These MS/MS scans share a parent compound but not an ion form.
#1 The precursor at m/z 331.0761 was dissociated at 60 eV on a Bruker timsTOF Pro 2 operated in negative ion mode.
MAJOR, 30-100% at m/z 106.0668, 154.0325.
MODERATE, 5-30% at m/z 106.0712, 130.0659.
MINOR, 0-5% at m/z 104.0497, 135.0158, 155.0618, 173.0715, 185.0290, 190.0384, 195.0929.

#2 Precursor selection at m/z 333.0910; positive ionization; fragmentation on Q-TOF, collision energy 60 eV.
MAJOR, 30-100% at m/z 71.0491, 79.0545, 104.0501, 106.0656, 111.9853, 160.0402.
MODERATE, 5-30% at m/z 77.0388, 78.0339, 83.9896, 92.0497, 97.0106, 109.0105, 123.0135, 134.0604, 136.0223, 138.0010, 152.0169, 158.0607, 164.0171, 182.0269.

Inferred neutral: 332.0834 from 331.0761 as [M-H]-; 332.0837 from 333.0910 as [M+H]+
Q: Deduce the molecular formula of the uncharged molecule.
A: C16H16N2O4S
Q: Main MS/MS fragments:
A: from the [M+H]+ precursor, 160.0402 C9H6NO2+; 111.9853 C4H2NOS+; 106.0656 C7H8N+; 79.0545 C6H7+; 71.0491 C4H7O+
Q: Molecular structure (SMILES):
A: Cc1ccc(NC(=O)c2csc(C3CCCO3)n2)c(C(=O)O)c1
